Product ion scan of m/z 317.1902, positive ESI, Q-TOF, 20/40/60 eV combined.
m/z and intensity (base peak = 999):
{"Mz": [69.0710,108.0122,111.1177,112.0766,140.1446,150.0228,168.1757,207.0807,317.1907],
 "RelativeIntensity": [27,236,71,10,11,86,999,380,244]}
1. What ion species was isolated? [M+H]+
2. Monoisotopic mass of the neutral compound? 316.1821
3. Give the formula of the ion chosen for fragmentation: C15H29N2O3S+
4. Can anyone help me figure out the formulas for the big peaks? 168.1757 C11H22N+, 150.0228 C4H8NO3S+, 108.0122 C2H6NO2S+
5. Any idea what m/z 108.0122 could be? C2H6NO2S+
6. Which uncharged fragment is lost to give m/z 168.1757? C4H7NO3S
7. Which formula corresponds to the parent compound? C15H28N2O3S
8. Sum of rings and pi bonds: 3
9. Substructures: amide, sulfonamide
10. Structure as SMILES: CCC1CCC(N(C(=O)CCNS(C)(=O)=O)C2CC2)CC1
